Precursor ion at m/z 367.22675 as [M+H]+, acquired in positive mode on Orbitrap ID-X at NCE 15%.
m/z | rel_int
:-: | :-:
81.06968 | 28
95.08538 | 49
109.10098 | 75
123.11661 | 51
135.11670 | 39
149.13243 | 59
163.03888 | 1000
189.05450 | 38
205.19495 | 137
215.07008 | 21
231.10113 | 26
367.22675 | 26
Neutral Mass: 366.2195
Formula: C24H30O3
Rdbe: 10
Class: Prenol lipids
Smiles: CC(C)=CCCC(C)=CCCC(C)=CCOc1ccc2ccc(=O)oc2c1
Name: Umbelliprenin
